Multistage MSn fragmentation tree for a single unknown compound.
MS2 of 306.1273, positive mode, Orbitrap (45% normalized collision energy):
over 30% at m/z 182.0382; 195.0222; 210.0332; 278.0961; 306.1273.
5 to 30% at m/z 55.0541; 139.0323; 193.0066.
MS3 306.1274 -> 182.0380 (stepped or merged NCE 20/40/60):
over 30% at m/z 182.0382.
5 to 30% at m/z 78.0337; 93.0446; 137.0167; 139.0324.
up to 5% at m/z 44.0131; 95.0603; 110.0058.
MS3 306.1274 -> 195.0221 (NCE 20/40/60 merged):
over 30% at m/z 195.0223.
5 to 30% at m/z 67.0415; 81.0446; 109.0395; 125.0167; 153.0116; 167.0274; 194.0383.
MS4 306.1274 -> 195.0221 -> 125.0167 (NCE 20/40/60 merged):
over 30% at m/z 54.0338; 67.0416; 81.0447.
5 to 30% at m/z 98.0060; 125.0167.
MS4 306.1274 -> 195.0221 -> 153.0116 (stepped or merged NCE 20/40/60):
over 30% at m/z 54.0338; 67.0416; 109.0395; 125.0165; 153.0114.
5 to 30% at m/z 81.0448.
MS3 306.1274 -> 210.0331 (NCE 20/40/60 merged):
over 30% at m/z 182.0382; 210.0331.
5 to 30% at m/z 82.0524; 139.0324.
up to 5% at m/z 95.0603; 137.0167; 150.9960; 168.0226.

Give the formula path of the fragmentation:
C15H20N3O2S+ -(C8H12O)-> C7H8N3OS+
C15H20N3O2S+ -(C7H13N)-> C8H7N2O2S+ -(C3H2O2)-> C5H5N2S+
C15H20N3O2S+ -(C7H13N)-> C8H7N2O2S+ -(C2H2O)-> C6H5N2OS+
C15H20N3O2S+ -(C7H12)-> C8H8N3O2S+
Selected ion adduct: [M+H]+
What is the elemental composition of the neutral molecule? C15H19N3O2S
Proposed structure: CCC1(CNC(=O)c2cnc3c(c2)NC(=O)CS3)CCC1
